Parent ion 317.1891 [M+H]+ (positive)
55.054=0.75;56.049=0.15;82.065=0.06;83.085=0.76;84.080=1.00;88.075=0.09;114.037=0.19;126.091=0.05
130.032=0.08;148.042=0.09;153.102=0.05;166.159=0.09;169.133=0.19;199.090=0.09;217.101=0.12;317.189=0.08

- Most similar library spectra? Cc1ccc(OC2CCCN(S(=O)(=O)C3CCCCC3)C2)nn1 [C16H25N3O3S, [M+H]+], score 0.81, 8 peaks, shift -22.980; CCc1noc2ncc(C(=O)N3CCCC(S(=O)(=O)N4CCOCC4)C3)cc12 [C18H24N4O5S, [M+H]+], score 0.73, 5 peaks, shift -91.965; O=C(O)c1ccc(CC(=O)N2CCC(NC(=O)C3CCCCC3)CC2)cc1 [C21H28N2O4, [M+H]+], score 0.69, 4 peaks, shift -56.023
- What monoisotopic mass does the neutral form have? 316.1821
- Candidate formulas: C15H28N2O3S (-0.8 ppm), C18H24F4 (+1.3 ppm), C12H26F2N2O5 (+2.7 ppm); 11 CHNOPSFCl formulas within 5 ppm
- Composition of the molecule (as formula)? C15H28N2O3S
- What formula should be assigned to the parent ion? C15H29N2O3S+
- Peak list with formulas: 84.080 C5H10N+, 83.085 C6H11+, 55.054 C4H7+
- Which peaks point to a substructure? 84.080 = tetrahydropyridinium (piperidine type)
- Annotated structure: O=S(=O)(C1CCCCC1)N1CCC(N2CCOCC2)CC1
- Library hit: 4-[1-(cyclohexanesulfonyl)piperidin-4-yl]morpholine
- Instrument: Orbitrap ID-X
- Energy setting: NCE 45
